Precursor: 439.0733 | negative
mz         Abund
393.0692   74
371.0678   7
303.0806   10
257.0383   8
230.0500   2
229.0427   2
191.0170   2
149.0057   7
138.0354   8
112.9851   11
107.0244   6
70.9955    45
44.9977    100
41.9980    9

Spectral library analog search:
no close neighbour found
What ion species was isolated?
[M+HCOO]-
Monoisotopic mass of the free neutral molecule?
394.0763
Provide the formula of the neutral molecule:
C19H14F4N2OS
Which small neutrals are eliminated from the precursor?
CH2O2 (formic acid from the adduct) to 393.0692
Rings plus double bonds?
12
Structural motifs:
amide; benzene ring; thiazole; trifluoromethyl; aryl fluoride
Structure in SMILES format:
O=C(NCCc1csc(-c2ccc(C(F)(F)F)cc2)n1)c1ccc(F)cc1
Instrument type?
Orbitrap ID-X
Which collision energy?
merged NCE 15/20/60
